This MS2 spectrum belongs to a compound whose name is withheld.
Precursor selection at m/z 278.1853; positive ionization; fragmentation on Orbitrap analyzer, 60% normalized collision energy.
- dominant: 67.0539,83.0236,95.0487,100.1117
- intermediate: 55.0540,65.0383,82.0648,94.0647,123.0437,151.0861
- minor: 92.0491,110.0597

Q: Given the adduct [M+H]+, what is the neutral mass? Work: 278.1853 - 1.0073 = 277.1780 Da.
5 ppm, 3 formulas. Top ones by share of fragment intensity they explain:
C10H24ClN7 -0.5 ppm, 46%
C8H20FN9O +1.9 ppm, 94%
C15H23N3O2 -3.6 ppm, 100%
Highest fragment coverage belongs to C15H23N3O2, which deviates by -3.6 ppm and has RDBE 6.
Fragment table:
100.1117 C6H14N+, loss of C9H10N2O2
95.0487 C6H7O+, loss of C9H17N3O
83.0236 C3H3N2O+, loss of C12H21NO
67.0539 C5H7+, loss of C10H17N3O2
55.0540 C4H7+, loss of C11H17N3O2
Solution: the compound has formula C15H23N3O2 and SMILES Cc1noc(C2C(C(=O)N3CCCCCC3)C2(C)C)n1.
Remember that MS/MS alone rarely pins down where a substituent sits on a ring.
